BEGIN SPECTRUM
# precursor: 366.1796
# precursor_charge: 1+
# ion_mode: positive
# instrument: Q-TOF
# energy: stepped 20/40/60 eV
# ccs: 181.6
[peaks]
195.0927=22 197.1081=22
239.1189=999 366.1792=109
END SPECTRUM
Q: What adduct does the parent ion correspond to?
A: [M+H]+
Q: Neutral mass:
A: 365.1715
Q: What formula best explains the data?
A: C19H22F3N3O
Q: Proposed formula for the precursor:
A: C19H23F3N3O+
Q: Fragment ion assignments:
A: 239.1189 C15H15N2O+
Q: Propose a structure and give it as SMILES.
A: CCN(CC(F)(F)F)C(=O)c1nc(-c2ccccc2)n2c1CCCCC2
